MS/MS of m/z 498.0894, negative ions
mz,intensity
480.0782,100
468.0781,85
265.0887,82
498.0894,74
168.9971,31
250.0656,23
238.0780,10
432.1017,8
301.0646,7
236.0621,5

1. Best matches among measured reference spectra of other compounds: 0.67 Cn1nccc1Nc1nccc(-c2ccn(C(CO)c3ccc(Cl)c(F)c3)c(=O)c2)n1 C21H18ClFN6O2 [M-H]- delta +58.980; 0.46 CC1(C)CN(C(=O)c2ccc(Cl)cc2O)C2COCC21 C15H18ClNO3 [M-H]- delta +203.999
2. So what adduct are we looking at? [M-H]-
3. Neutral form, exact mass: 499.0978
4. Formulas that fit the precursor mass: C13H26ClF3N7O2PS2 (-0.2 ppm), C20H20F3N5O3S2 (+1.4 ppm), C19H25ClF3N3O3S2 (-2.2 ppm), C24H20Cl2FN5O2 (-2.3 ppm), C14H23ClFN9O4S2 (-4.1 ppm); 233 CHNOPSFCl formulas within 5 ppm
5. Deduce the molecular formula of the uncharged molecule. C24H20Cl2FN5O2
6. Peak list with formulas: 480.0782 C24H17Cl2FN5O-; 468.0781 C23H17Cl2FN5O-; 432.1017 C23H16ClFN5O-
7. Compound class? Carboxylic acids and derivatives / Carboxylic acid derivatives
8. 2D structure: c1[nH]c(C(=O)NC(CO)c2cccc(Cl)c2)cc1-c1nc(Nc2ccc(F)cc2Cl)ncc1C
9. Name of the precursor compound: VX-11e
10. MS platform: Orbitrap ID-X, MSn scans merged into one pseudo-MS2
11. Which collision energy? stepped or merged NCE 20/30/40/60
